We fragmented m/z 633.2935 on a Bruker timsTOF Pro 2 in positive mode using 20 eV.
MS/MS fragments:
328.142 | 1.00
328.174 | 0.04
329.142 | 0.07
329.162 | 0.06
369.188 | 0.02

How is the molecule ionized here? [2M+Na]+
What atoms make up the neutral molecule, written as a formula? C19H19N3O
Which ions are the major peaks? 328.142 C19H19N3NaO+
